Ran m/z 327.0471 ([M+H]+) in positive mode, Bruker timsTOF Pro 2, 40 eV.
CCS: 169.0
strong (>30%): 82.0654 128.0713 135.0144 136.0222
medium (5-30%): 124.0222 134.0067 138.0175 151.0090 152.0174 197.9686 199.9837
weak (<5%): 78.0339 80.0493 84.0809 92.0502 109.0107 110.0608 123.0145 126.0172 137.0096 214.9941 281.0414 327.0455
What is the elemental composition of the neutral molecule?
C13H14N2O4S2
Notes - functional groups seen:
carboxylic acid; sulfonamide; pyridine; pyrrolidine; thiophene
Output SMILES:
CC1CCC(C(=O)O)N1S(=O)(=O)c1cnc2ccsc2c1
